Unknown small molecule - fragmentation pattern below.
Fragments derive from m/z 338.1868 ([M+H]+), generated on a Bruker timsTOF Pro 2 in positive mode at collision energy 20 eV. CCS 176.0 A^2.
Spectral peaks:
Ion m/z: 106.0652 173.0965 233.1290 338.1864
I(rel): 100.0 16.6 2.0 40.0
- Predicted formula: C20H23N3O2
- Proposed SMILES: O=C(NCCc1ccncc1)NC1CC2(CCC2)Oc2ccccc21
